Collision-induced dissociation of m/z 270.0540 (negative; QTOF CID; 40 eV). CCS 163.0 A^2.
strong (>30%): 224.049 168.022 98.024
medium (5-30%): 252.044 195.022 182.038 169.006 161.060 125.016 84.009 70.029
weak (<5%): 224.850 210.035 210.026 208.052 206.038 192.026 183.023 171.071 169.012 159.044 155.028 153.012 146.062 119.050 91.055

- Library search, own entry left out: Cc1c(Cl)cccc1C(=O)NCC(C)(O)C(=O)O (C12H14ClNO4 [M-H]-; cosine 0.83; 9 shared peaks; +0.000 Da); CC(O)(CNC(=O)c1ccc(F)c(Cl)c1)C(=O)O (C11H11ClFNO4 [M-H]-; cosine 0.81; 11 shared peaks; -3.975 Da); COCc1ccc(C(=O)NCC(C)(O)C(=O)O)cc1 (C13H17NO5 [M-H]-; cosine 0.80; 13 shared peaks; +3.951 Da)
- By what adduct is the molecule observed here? [M-H]-
- Neutral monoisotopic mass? 271.0611
- Suggest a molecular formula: C12H14ClNO4
- Fragment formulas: 224.049 C11H11ClNO2-, 182.038 C9H9ClNO-, 168.022 C8H7ClNO-, 98.024 C4H4NO2-, 70.029 C3H4NO-
- Suggested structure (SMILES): Cc1ccc(C(=O)NCC(C)(O)C(=O)O)cc1Cl
